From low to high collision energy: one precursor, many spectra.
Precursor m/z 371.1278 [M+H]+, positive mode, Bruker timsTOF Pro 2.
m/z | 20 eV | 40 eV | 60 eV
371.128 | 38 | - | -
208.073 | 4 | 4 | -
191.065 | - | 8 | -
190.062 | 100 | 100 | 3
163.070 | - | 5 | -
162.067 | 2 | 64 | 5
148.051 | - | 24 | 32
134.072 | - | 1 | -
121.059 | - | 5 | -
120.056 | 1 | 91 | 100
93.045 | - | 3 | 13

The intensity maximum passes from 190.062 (C9H8N3O2+) at low energy to 120.056 (C6H6N3+) at high energy.
Q: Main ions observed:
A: 190.062 C9H8N3O2+; 162.067 C8H8N3O+; 148.051 C7H6N3O+; 120.056 C6H6N3+; 93.045 C5H5N2+
Q: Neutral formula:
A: C19H19ClN4O2
Q: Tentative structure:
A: Cc1oc(-c2cnn(C)c2)nc1C(=O)N1CC(C)(C)c2c(Cl)cccc21
